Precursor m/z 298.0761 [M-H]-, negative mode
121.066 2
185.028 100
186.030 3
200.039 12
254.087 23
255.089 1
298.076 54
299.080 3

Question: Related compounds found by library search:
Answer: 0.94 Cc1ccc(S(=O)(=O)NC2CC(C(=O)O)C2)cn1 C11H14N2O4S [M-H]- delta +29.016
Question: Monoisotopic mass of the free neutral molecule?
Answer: 299.0827
Question: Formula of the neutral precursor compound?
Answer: C13H17NO5S
Question: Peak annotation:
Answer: 254.087 C12H16NO3S-; 200.039 C8H10NO3S-; 185.028 C8H9O3S-
Question: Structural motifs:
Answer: carboxylic acid, sulfonamide, benzene ring
Question: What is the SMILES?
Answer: CCOc1cccc(S(=O)(=O)NC2CC(C(=O)O)C2)c1
Question: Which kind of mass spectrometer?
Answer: Bruker timsTOF Pro 2
Question: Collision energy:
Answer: 20 eV
Question: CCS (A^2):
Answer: 162.6
